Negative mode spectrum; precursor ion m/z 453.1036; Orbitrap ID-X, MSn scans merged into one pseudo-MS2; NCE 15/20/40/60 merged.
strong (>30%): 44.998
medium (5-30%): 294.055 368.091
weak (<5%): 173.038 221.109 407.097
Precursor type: [M+HCOO]-
Elemental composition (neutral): C20H19ClF2N2O3
Candidate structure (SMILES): N1(C(=O)c2ccc(F)cc2)CCCN(C(=O)C(O)c2ccc(Cl)cc2F)CC1
